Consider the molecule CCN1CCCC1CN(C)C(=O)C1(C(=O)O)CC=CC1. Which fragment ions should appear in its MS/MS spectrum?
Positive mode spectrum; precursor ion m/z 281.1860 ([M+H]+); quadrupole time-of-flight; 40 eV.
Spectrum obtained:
84.081 / 0.23 "C5H10N+", 98.097 / 0.14 "C6H12N+", 110.097 / 0.02 "C7H12N+", 112.113 / 1.00 "C7H14N+"
Ion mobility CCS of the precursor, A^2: 160.8
